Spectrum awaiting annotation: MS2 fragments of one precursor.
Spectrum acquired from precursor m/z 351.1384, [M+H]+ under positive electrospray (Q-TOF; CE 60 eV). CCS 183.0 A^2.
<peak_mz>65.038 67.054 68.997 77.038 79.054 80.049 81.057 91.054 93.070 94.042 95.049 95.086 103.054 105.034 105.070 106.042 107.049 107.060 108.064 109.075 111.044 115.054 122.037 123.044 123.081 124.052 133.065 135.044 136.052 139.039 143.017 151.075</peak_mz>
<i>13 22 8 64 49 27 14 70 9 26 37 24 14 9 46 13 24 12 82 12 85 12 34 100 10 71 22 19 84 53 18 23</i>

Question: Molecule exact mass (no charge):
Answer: 350.1300
Question: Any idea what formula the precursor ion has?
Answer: C17H23N2O4S+
Question: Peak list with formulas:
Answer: 151.075 C9H11O2+, 133.065 C9H9O+, 109.075 C6H9N2+, 107.060 C6H7N2+, 105.070 C8H9+, 103.054 C8H7+, 80.049 C5H6N+, 77.038 C6H5+
Question: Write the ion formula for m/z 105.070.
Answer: C8H9+
Question: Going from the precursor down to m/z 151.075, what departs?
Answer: C8H12N2O2S
Question: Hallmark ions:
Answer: 77.038 = phenyl
Question: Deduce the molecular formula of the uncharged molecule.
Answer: C17H22N2O4S
Question: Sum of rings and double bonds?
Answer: 8
Question: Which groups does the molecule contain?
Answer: aniline nitrogen, sulfonamide, benzene ring, pyridine
Question: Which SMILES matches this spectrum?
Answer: CCOc1cc(S(=O)(=O)Nc2ncccc2C)c(OCC)cc1C
Question: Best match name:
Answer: 2,5-diethoxy-4-methyl-N-(3-methylpyridin-2-yl)benzene-1-sulfonamide
